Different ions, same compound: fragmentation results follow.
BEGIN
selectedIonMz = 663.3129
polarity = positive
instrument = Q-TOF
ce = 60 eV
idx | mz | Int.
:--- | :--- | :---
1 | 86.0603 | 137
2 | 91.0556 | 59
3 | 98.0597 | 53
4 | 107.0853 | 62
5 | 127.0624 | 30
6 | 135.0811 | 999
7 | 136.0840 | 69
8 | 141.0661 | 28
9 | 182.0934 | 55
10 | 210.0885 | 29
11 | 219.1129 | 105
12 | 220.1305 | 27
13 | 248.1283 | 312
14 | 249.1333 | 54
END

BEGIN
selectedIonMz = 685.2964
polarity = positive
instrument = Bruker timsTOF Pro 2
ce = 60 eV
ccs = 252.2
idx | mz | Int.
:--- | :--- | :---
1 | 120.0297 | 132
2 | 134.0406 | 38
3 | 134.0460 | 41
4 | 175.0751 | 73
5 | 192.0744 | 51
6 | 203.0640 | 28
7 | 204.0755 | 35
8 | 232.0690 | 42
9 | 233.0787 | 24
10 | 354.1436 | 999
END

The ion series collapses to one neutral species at 331.1528 from 663.3129 as [2M+H]+; 331.1536 from 685.2964 as [2M+Na]+.
1. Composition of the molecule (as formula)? C17H21N3O4
2. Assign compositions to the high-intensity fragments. from the [2M+Na]+ precursor, 354.1436 C17H21N3NaO4+, 232.0690 C9H11N3NaO3+, 204.0755 C8H11N3NaO2+, 192.0744 C7H11N3NaO2+, 175.0751 C11H11O2+
3. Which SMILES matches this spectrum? CCc1ccc(OCC(=O)N2CCOCC2c2nnc(C)o2)cc1
